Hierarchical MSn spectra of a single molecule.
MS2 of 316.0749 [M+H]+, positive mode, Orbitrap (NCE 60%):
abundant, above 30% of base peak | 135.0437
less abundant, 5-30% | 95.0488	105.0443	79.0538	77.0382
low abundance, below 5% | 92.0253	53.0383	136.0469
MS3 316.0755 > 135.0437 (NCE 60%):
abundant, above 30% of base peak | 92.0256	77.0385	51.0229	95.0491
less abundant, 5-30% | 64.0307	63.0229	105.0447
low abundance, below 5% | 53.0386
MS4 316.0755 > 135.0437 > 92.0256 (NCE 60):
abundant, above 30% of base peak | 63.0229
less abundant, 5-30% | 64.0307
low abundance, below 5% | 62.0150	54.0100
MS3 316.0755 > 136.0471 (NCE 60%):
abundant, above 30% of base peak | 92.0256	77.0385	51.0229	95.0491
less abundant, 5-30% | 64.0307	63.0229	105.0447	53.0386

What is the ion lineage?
C15H14N3O3S+ -(C7H7N3OS)-> C8H7O2+ -(C2H3O)-> C6H4O+
Q: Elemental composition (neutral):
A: C15H13N3O3S
Q: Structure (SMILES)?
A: COc1ccccc1C(=O)Nc1nnc(Cc2cccs2)o1
